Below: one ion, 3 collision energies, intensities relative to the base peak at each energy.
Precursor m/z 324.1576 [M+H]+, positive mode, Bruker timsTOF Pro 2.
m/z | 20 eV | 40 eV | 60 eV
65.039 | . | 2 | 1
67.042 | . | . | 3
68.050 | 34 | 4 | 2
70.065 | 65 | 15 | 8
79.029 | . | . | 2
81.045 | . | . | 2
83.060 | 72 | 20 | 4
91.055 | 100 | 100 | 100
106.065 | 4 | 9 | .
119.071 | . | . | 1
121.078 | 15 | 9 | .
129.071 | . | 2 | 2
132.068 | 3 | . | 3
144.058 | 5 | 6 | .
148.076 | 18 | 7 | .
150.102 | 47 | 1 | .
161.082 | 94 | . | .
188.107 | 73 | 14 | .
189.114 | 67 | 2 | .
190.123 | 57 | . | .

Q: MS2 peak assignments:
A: 190.123 C12H16NO+; 188.107 C12H14NO+; 148.076 C9H10NO+; 91.055 C7H7+; 83.060 C4H7N2+; 70.065 C4H8N+; 68.050 C4H6N+
Q: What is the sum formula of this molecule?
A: C16H17N7O
Q: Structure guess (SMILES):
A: O=C(Cc1ccccc1)N1CCC(Nc2ccc3nnnn3n2)C1
